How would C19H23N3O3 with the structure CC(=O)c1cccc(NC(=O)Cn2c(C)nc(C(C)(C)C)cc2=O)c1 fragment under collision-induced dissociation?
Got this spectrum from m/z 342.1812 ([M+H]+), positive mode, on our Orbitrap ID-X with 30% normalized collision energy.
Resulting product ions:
INTERMEDIATE [5-30%]: 342.1814 [C19H24N3O3+], 167.1180 [C9H15N2O+]. DOMINANT [30-100%]: 207.1130 [C11H15N2O2+], 179.1180 [C10H15N2O+].
